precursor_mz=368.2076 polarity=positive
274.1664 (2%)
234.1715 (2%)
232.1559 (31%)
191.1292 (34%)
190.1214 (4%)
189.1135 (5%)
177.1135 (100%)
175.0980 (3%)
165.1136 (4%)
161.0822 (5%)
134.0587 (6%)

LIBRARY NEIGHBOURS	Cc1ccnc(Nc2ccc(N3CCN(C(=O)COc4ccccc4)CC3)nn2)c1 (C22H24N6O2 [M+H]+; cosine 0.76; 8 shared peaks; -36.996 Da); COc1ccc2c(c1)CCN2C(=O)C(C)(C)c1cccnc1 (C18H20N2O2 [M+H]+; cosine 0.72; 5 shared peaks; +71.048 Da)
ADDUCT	[M+H]+
CANDIDATE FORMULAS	C20H25N5O2 (-1.4 ppm), C11H27FN9O2P (-1.7 ppm), C17H31F2NO3S (+2.9 ppm), C17H26FN5O3 (-4.5 ppm); 18 CHNOPSFCl formulas within 5 ppm
FORMULA	C20H25N5O2
NAME	1-(4-{2-ETHYL-2H,3H-IMIDAZO[1,2-C]PYRIMIDIN-7-YL}PIPERAZIN-1-YL)-2-PHENOXYETHAN-1-ONE
SMILES	CCC1CN2C=NC(N3CCN(C(=O)COc4ccccc4)CC3)=CC2=N1
INSTRUMENT	Orbitrap ID-X
COLLISION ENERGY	NCE 60
